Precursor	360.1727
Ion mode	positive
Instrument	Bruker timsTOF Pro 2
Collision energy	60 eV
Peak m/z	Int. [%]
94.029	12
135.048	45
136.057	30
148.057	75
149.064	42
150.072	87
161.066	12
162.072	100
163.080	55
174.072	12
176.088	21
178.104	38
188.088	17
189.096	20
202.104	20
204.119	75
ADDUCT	[M+H]+
FORMULA	C19H22FN3O3
GROUPS	amide; alcohol; aniline nitrogen; benzene ring; pyridine; piperidine; aryl fluoride
SMILES	CC(NC(=O)c1ncccc1O)c1cc(F)ccc1N1CCC(O)CC1
NAME	N-{1-[5-fluoro-2-(4-hydroxypiperidin-1-yl)phenyl]ethyl}-3-hydroxypyridine-2-carboxamide
